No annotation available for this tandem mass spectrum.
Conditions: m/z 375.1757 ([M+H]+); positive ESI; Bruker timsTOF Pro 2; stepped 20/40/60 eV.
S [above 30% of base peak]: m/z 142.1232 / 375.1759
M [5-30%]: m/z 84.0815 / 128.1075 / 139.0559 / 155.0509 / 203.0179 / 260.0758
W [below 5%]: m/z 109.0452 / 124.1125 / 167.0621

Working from [M+H]+: M = 375.1757 - 1.0073 = 374.1684 Da.
10 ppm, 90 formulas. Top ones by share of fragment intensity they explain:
C16H25F2N4O2P +0.3 ppm, 76%
C15H21F3N6O2 +1.6 ppm, 94%
C17H27FN2O4S +2.3 ppm, 94%
C13H32ClN4O2PS +3.2 ppm, 72%
The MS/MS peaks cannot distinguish C17H27FN2O4S from C15H21F3N6O2. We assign C17H27FN2O4S (+2.3 ppm error, RDBE 5).
Which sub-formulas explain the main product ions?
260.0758 C11H15FNO3S+, loss of C6H13NO
203.0179 C8H8FO3S+, loss of C9H20N2O
142.1232 C8H16NO+, loss of C9H12FNO3S
139.0559 C8H8FO+, loss of C9H20N2O3S
128.1075 C7H14NO+, loss of C10H14FNO3S
Putative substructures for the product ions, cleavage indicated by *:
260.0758 *CCN(C)S(=O)(=O)c1ccc(OC)c(F)c1C
203.0179 *S(=O)(=O)c1ccc(OC)c(F)c1C
142.1232 *CCN1CC(C)OC(C)C1
139.0559 *c1ccc(OC)c(F)c1C
Match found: C17H27FN2O4S / COc1ccc(S(=O)(=O)N(C)CCN2CC(C)OC(C)C2)c(C)c1F
